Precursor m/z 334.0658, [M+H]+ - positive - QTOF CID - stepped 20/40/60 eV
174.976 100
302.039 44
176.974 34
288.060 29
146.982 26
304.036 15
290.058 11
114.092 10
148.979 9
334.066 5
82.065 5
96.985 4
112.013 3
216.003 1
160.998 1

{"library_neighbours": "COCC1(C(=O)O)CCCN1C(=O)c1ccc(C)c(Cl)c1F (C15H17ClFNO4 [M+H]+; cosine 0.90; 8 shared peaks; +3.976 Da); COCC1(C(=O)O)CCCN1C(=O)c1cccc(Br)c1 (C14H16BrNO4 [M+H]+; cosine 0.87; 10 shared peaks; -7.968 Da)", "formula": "C14H14ClF2NO4", "fragments": "302.039 C13H11ClF2NO3+, 288.060 C13H13ClF2NO2+, 174.976 C7H2ClF2O+, 146.982 C6H2ClF2+, 114.092 C6H12NO+", "name": "1-(3-chloro-2,4-difluorobenzoyl)-2-(methoxymethyl)pyrrolidine-2-carboxylic acid", "smiles": "COCC1(C(=O)O)CCCN1C(=O)c1ccc(F)c(Cl)c1F"}
